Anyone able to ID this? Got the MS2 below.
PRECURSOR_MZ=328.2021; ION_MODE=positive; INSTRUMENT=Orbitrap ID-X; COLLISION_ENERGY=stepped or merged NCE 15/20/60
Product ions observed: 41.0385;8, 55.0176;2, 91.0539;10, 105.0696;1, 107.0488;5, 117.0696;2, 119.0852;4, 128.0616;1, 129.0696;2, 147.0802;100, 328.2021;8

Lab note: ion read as [M+H]+, so M = 328.2021 - 1.0073 = 327.1948 Da.
Within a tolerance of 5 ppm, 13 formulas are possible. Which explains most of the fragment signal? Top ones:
C19H25N3O2 +0.4 ppm, 100%
C16H26FN3O3 -3.0 ppm, 98%
C17H30NO3P -4.6 ppm, 98%
Fragment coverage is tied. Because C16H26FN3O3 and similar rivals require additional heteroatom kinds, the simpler C19H25N3O2 is chosen (+0.4 ppm; RDBE 9).
Can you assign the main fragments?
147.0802 C10H11O+, loss of C9H15N3O
119.0852 C9H11+, loss of C10H15N3O2
107.0488 C7H7O+, loss of C12H19N3O; hydroxybenzyl
91.0539 C7H7+, loss of C12H19N3O2; benzyl/tropylium
41.0385 C3H5+, loss of C16H21N3O2
Each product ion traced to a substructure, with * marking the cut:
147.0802 *Cc1ccc(OC2CC2)cc1
107.0488 *Cc1ccc(O*)cc1
91.0539 *Cc1ccc(*)cc1
Correct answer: OC1CC(Cn2cccn2)CC1NCc1ccc(OC2CC2)cc1 with formula C19H25N3O2
